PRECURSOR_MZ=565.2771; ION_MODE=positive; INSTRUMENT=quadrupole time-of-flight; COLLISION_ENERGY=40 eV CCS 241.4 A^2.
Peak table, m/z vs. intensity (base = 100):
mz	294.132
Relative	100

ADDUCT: [2M+Na]+
FORMULA: C14H17N5O
FRAGMENTS: 294.132 C14H17N5NaO+
